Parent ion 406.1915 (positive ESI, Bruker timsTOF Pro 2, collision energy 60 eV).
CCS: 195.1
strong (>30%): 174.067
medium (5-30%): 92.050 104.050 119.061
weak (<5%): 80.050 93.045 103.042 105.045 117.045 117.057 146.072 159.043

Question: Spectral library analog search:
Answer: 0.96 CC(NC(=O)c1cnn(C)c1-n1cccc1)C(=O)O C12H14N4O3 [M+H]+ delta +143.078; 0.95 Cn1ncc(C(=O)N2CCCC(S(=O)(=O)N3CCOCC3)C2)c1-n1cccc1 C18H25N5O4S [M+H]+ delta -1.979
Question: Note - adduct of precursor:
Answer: [M+H]+
Question: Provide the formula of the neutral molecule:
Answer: C19H27N5O3S
Question: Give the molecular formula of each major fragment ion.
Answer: 174.067 C9H8N3O+; 146.072 C8H8N3+; 93.045 C5H5N2+; 92.050 C6H6N+
Question: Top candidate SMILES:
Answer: Cn1ncc(C(=O)N2CCCC(S(=O)(=O)NC3CCCC3)C2)c1-n1cccc1
